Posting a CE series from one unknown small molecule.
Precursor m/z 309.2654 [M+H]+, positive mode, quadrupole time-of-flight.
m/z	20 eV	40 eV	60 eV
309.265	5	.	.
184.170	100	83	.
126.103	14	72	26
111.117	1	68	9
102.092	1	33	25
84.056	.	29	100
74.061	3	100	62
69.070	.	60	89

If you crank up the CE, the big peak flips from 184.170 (C11H22NO+) to 84.056 (C3H6N3+).
FRAGMENTS	184.170 C11H22NO+, 126.103 C6H12N3+, 111.117 C8H15+, 102.092 C5H12NO+, 84.056 C3H6N3+, 74.061 C3H8NO+, 69.070 C5H9+
FORMULA	C17H32N4O
SMILES	CCCn1c(C)nnc1CN(CCO)C(C)C1CCCCC1
